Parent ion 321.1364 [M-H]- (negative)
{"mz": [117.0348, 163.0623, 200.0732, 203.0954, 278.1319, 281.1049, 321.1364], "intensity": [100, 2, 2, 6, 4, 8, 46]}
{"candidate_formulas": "C9H20FN8O2P (+1.8 ppm), C18H18N4O2 (+2.2 ppm), C10H22N6O4S (+4.2 ppm); 39 CHNOPSFCl formulas within 10 ppm", "formula": "C18H18N4O2", "precursor_ion": "C18H17N4O2-", "fragments": "281.1049 C15H13N4O2-, 203.0954 C10H11N4O-, 117.0348 C8H5O-", "smiles": "C1CC1c1nnc(CNC(=O)c2coc3ccccc23)n1C1CC1", "instrument": "Bruker timsTOF Pro 2", "collision_energy": "stepped 20/40/60 eV", "ccs": "180.7"}
